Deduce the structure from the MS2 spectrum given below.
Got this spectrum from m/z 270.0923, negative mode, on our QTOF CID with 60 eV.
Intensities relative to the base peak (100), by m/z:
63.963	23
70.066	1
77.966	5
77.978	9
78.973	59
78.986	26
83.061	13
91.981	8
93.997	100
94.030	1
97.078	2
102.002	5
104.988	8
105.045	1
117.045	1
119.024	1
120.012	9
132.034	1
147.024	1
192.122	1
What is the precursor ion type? [M-H]-. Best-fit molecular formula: C11H17N3O3S. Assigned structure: CS(=O)(=O)N1CCCN(C(=O)c2cc[nH]c2)CC1.
